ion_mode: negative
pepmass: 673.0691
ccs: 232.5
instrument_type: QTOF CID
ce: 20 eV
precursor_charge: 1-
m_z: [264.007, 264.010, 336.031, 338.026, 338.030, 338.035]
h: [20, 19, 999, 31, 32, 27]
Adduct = [2M-H]-
Formula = C12H16ClNO6S
Fragments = 336.031 C12H15ClNO6S-
Smiles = COc1cc(OC)c(S(=O)(=O)N(C)CCC(=O)O)cc1Cl
